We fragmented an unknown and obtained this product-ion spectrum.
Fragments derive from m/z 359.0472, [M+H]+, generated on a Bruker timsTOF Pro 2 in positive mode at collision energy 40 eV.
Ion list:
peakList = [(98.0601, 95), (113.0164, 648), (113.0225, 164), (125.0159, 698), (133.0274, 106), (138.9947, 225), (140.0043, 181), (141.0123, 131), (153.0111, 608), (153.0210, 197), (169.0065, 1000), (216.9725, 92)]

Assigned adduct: [M+H]+. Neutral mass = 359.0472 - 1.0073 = 358.0399 Da.
Mass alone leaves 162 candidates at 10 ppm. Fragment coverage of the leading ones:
C15H10F4N2O2S 0.0 ppm, 100%
C14H13Cl2FN4O2 -0.1 ppm, 100%
C12H14N4O5S2 -1.8 ppm, 100%
C14H15ClN2O5S +2.5 ppm, 100%
Fragment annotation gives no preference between C14H15ClN2O5S and C12H14N4O5S2; C14H15ClN2O5S is the formula (+2.5 ppm, RDBE 8).
Interpreting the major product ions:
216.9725 C8H6ClO3S+, loss of C6H10N2O2
169.0065 C6H5N2O2S+, loss of C8H11ClO3
141.0123 C5H5N2OS+, loss of C9H11ClO4
140.0043 C5H4N2OS+, loss of C9H12ClO4
138.9947 C7H4ClO+, loss of C7H12N2O4S
133.0274 C8H5O2+, loss of C6H11ClN2O3S
125.0159 C7H6Cl+, loss of C7H10N2O5S; chlorobenzyl
113.0164 C4H5N2S+, loss of C10H11ClO5
98.0601 C5H8NO+, loss of C9H8ClNO4S
The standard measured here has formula C14H15ClN2O5S and structure Cc1c(C(=O)O)cc(Cl)cc1S(=O)(=O)N1CC(=O)N(C2CC2)C1.
